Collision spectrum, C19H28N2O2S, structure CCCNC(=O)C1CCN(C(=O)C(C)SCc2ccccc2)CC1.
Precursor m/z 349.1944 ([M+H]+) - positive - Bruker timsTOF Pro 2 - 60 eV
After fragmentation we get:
(117.0707,0.04)
(112.0768,0.13) C6H10NO+
(94.0663,0.03) C6H8N+
(91.0554,1.00) C7H7+
(84.0821,0.09) C5H10N+
